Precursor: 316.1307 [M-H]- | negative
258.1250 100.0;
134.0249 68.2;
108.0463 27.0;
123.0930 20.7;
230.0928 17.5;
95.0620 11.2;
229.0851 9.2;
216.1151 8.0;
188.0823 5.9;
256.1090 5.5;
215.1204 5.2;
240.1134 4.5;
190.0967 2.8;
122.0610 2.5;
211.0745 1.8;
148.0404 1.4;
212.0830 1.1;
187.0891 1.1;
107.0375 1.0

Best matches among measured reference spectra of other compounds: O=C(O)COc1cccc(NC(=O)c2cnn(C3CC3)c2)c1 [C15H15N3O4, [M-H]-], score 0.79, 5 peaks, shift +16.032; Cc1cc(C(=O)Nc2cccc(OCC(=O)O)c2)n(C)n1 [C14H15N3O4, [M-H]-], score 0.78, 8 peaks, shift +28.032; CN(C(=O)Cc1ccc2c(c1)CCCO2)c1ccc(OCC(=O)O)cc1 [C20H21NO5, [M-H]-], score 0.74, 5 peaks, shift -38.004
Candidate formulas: C16H19N3O4 (+1.3 ppm), C13H20FN3O5 (-2.3 ppm), C13H26ClF2NOS (-3.8 ppm), C15H24ClNO4 (-4.4 ppm), C17H20FN3S (+5.6 ppm); 41 CHNOPSFCl formulas within 10 ppm
Determine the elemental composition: C16H19N3O4
Annotated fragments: 258.1250 C14H16N3O2-, 230.0928 C12H12N3O2-, 134.0249 C7H4NO2-, 123.0930 C7H11N2-, 108.0463 C6H6NO-
Rings/DBs: 9
Suggested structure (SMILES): CCn1nc(C)c(C(=O)Nc2cccc(OCC(=O)O)c2)c1C
Instrument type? Bruker timsTOF Pro 2
CE: 40 eV
Collision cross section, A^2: 171.8
